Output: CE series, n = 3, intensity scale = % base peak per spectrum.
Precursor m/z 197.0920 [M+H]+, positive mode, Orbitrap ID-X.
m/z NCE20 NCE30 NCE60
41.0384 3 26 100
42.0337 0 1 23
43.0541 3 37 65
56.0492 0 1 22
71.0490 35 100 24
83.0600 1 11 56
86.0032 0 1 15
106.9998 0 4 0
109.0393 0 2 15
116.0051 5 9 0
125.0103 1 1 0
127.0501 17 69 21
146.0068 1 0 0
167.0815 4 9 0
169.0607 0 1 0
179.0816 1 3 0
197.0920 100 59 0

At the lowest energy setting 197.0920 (C9H13N2O3+) is the base peak; at the highest, 41.0384 (C3H5+) is.
fragments	127.0501 C5H7N2O2+; 109.0393 C5H5N2O+; 83.0600 C4H7N2+; 71.0490 C4H7O+; 43.0541 C3H7+; 41.0384 C3H5+
formula	C9H12N2O3
smiles	c1c(C(=O)O)c(C)nn1C1CCOC1
